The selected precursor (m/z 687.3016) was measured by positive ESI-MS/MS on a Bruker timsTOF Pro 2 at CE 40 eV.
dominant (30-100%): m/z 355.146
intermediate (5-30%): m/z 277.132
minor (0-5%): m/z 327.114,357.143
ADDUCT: [2M+Na]+
NEUTRAL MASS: 332.1558
FORMULA: C18H24N2O2S
FRAGMENTS: 277.132 C16H18N2NaO+
NAME: N-[3-(ethanesulfinyl)cyclohexyl]-2-methyl-1H-indole-3-carboxamide
SMILES: CCS(=O)C1CCCC(NC(=O)c2c(C)[nH]c3ccccc23)C1
